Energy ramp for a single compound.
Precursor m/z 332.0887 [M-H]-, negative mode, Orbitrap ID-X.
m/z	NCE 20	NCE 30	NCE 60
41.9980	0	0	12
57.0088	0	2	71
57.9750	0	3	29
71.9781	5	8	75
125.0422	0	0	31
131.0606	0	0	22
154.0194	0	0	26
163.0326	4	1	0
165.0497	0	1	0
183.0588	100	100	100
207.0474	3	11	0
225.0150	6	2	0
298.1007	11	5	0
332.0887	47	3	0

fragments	207.0474 C9H9N3OS-; 183.0588 C8H11N2OS-; 154.0194 C6H6N2OS-; 125.0422 C7H9S-; 71.9781 CN2S-; 57.9750 CNS-; 57.0088 CHN2O-; 41.9980 CNO-
formula	C16H19N3OS2
smiles	CCc1c(C(=O)NNC(=S)NCc2ccccc2)csc1C
